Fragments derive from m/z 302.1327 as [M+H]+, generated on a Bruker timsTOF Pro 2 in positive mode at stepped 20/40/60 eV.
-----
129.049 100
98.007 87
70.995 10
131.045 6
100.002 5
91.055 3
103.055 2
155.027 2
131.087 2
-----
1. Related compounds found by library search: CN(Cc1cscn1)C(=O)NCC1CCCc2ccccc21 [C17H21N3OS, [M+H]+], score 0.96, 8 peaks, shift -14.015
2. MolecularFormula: C16H19N3OS
3. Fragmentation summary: 129.049 C5H9N2S+, 98.007 C4H4NS+
4. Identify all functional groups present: urea, benzene ring, thiazole
5. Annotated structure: C(c1cscn1)N(C)C(=O)NCC1(c2ccccc2)CC1
6. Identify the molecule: 1-methyl-3-[(1-phenylcyclopropyl)methyl]-1-[(1,3-thiazol-4-yl)methyl]urea
